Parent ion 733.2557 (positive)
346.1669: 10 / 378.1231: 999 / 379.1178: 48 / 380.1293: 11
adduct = [2M+Na]+
formula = C19H18FN3O3
instrument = Bruker timsTOF Pro 2
collision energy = 20 eV
ccs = 264.3
